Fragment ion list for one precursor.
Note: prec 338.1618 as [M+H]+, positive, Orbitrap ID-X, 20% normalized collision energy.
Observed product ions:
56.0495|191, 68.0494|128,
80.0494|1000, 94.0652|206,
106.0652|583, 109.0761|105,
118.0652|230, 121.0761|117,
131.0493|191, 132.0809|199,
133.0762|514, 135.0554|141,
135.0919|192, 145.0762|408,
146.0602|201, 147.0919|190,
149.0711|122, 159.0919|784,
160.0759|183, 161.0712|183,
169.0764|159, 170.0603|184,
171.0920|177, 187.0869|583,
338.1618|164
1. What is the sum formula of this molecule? C18H19N5O2
2. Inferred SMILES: c1ccn(CC(=O)N2CC(n3cc(COc4ccccc4)nn3)C2)c1
